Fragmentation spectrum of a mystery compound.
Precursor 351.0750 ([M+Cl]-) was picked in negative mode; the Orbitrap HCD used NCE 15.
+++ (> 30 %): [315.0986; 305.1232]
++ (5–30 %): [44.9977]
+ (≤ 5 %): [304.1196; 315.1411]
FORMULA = C16H16N2O5
SMILES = COCCOc1cc(C(=O)Nc2ccc3c(c2)OCO3)ccn1
